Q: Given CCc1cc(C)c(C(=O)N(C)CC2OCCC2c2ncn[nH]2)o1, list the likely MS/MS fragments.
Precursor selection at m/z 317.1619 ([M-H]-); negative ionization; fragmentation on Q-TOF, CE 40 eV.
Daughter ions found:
{"msms": [[109.066, 100, "C7H9O-"], [120.057, 64, "C6H6N3-"], [166.087, 17, "C9H12NO2-"], [181.110, 16, "C8H13N4O-"], [122.072, 10, "C6H8N3-"], [107.049, 5, "C7H7O-"], [94.040, 5, "C4H4N3-"], [108.057, 4, "C5H6N3-"]]}
